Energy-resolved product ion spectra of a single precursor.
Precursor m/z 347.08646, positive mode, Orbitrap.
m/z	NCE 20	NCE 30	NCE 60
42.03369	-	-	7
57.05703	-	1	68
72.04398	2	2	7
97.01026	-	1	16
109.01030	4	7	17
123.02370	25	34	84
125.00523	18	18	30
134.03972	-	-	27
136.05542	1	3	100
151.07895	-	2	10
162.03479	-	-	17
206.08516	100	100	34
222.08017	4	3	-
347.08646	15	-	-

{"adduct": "[M+H]+", "formula": "C17H15FN2O3S", "smiles": "CN(C)c1oc(-c2ccccc2F)nc1S(=O)(=O)c1ccccc1", "name": "4-(benzenesulfonyl)-2-(2-fluorophenyl)-N,N-dimethyl-1,3-oxazol-5-amine"}
